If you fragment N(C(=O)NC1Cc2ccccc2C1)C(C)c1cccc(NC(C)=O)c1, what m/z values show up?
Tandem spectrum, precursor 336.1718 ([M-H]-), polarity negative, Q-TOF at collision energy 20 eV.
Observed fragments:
strong (>30%): 203.084 220.109 336.172
medium (5-30%): 160.076 177.104 178.099 294.161
